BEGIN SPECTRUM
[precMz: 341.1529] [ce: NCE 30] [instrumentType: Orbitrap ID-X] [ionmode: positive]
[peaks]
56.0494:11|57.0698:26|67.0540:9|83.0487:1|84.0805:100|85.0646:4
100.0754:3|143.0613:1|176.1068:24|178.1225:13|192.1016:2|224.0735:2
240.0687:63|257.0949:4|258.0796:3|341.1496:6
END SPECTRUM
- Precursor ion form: [M+H]+
- Formula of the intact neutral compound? C16H24N2O4S
- SMILES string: CC(C)(C)C(=O)Nc1ccc(S(=O)(=O)NCC2CCCO2)cc1
